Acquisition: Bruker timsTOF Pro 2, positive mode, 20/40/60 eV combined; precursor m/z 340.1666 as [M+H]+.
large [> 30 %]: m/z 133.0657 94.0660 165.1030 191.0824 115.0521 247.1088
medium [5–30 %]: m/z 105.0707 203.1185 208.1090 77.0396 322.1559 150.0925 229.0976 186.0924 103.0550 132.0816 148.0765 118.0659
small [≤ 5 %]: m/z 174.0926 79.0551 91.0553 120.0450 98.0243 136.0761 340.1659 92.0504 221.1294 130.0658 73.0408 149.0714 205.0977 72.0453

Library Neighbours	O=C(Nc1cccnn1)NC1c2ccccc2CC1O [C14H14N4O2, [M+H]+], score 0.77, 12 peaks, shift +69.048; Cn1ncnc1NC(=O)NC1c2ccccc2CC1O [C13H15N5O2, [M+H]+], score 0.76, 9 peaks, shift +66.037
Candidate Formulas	C16H28ClF2NS (-1.7 ppm), C19H21N3O3 (+3.0 ppm), C17H18FN7 (-4.3 ppm), C14H30ClN3S2 (+6.9 ppm), C12H18FN9O2 (+7.6 ppm); 43 CHNOPSFCl formulas within 10 ppm
Formula	C19H21N3O3
Smiles	O=C(CCNC(=O)NC1c2ccccc2CC1O)Nc1ccccc1
